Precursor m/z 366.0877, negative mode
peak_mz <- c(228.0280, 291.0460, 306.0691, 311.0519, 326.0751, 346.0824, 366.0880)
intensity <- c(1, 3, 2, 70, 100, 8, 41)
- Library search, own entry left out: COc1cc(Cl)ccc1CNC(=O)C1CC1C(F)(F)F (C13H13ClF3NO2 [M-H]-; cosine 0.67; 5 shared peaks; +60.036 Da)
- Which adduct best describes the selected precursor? [M-H]-
- Molecule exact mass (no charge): 367.0944
- Elemental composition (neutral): C17H13F4N3O2
- Major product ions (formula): 346.0824 C17H11F3N3O2-; 326.0751 C17H10F2N3O2-; 311.0519 C16H7F2N3O2-
- In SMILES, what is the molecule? COc1ccc(C(NC(=O)c2ccc3nccn3c2)C(F)(F)F)cc1F
- Name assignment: N-[(1R)-2,2,2-trifluoro-1-(3-fluoro-4-methoxyphenyl)ethyl]imidazo[1,2-a]pyridine-6-carboxamide
- Instrument: Bruker timsTOF Pro 2
- Energy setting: 20 eV
- CCS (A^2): 182.8
